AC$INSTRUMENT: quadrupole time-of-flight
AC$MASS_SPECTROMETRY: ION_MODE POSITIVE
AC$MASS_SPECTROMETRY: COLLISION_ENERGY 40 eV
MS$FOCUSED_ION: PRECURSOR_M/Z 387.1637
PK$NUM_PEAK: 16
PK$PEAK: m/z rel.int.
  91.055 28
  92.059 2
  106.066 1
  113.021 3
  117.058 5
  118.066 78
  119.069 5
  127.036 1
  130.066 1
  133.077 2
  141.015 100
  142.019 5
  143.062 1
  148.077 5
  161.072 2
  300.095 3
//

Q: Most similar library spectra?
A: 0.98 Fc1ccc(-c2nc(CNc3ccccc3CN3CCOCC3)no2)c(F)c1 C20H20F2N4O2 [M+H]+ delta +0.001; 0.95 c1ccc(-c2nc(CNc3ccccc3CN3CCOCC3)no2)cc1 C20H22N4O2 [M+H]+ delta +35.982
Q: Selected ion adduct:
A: [M+H]+
Q: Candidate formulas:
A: C20H20F2N4O2 (+2.6 ppm), C23H27FS2 (+6.7 ppm), C15H18F4N8 (-6.8 ppm), C26H18N4 (+8.5 ppm), C19H28Cl2N2O2 (+9.4 ppm); 109 CHNOPSFCl formulas within 10 ppm
Q: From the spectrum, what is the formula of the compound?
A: C20H20F2N4O2
Q: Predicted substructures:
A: amide; aniline nitrogen; benzene ring; aryl fluoride
Q: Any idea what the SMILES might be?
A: CCN(Cc1ccccc1NCc1noc(-c2ccc(F)cc2F)n1)C(C)=O
Q: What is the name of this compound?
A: N-{[2-({[5-(2,4-difluorophenyl)-1,2,4-oxadiazol-3-yl]methyl}amino)phenyl]methyl}-N-ethylacetamide
